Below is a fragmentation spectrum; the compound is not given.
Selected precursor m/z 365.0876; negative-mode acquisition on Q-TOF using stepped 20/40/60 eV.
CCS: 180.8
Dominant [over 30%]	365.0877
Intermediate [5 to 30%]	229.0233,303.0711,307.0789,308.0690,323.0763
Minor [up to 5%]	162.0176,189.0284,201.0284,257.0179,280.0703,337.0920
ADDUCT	[M-H]-
FORMULA	C16H13F3N4O3
SMILES	Cc1ncc(C(=O)Nc2cc(C(F)(F)F)cc3c2OCC(=O)N3)c(C)n1
